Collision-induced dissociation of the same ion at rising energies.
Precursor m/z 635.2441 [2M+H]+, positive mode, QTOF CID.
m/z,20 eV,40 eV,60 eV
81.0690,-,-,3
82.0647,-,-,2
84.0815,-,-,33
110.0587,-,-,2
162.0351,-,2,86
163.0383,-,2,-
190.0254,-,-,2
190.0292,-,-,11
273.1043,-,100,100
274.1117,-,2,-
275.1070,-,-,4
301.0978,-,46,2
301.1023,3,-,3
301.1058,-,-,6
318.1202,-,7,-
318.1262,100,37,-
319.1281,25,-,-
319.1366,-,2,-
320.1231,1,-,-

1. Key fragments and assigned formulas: 301.0978 C16H14FN2O3+, 162.0351 C9H5FNO+, 84.0815 C5H10N+
2. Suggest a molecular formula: C16H16FN3O3
3. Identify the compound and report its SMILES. NC(=O)C1CCN(C(=O)c2cc(-c3cccc(F)c3)no2)CC1
